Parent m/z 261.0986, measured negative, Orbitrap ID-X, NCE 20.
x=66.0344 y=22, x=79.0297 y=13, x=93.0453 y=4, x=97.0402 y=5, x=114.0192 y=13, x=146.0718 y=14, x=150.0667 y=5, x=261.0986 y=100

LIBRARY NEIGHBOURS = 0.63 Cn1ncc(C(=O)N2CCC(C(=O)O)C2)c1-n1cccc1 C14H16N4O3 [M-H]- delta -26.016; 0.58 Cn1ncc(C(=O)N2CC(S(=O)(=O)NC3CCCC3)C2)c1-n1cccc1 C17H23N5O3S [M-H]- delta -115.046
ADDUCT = [M-H]-
FORMULA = C12H14N4O3
SMILES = c1ccn(-c2c(C(=O)NC(C)C(=O)O)cnn2C)c1
